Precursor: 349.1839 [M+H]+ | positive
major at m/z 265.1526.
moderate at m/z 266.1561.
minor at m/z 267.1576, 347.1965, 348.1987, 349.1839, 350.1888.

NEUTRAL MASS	348.1773
CANDIDATE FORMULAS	C15H23F3N4O2 (-2.0 ppm), C12H24N6O6 (+2.6 ppm), C12H27ClF2N4O3 (+7.6 ppm), C20H25FO4 (+8.4 ppm), C16H24N6OS (+9.7 ppm); 46 CHNOPSFCl formulas within 10 ppm
FORMULA	C15H23F3N4O2
SMILES	CCN(CC(F)(F)F)C(=O)C1CCCN(C(C)c2nnc(C)o2)C1
NAME	N-ethyl-1-[1-(5-methyl-1,3,4-oxadiazol-2-yl)ethyl]-N-(2,2,2-trifluoroethyl)piperidine-3-carboxamide
INSTRUMENT	Bruker timsTOF Pro 2
COLLISION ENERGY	20 eV
CCS	177.0
